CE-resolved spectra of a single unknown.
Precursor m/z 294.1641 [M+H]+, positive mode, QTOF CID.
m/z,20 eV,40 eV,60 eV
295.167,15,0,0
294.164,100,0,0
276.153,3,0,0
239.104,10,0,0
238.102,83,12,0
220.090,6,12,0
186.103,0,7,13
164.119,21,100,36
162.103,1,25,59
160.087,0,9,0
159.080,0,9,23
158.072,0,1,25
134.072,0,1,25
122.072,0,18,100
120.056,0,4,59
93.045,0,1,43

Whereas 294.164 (C15H24N3OS+) is the most intense fragment under gentle conditions, 122.072 (C6H8N3+) prevails under harsh ones.
Can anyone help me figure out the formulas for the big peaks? 238.102 C11H16N3OS+; 220.090 C11H14N3S+; 186.103 C11H12N3+; 164.119 C9H14N3+; 162.103 C9H12N3+; 158.072 C9H8N3+; 134.072 C7H8N3+; 122.072 C6H8N3+
Give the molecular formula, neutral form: C15H23N3OS
Best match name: 2-(tert-butylsulfanyl)-N-[2-(pyrrolidin-1-yl)pyridin-3-yl]acetamide
Translate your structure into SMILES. CC(C)(C)SCC(=O)Nc1cccnc1N1CCCC1
